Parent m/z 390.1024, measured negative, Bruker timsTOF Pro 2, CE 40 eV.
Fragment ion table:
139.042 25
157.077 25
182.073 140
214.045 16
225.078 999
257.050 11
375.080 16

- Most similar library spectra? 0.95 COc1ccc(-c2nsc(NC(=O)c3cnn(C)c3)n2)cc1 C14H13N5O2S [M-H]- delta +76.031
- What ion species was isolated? [M-H]-
- So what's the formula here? C20H17N5O2S
- Major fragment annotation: 182.073 C11H8N3-
- SMILES: c1(-c2ccc(OC)cc2)nsc(NC(=O)c2cn(C)nc2-c2ccccc2)n1
